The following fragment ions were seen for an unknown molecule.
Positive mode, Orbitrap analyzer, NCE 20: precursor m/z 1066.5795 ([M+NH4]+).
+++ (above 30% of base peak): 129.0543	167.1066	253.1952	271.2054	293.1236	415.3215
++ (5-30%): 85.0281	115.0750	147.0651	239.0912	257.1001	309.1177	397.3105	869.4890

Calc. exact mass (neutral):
1048.5454
Lost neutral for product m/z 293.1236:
C39H67NO14
Formula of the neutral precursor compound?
C51H84O22
What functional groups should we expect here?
alcohol; glycoside; steroid-type tetracycle
What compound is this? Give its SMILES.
CC(CCC1(O)OC2CC3C4CC=C5CC(OC6OC(CO)C(OC7OC(C)C(O)C(O)C7O)C(O)C6OC6OC(C)C(O)C(O)C6O)CCC5(C)C4CCC3(C)C2C1C)COC1OC(CO)C(O)C(O)C1O
Isolated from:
Tribulus terrestris, Trigonella foenum-graecum, among others
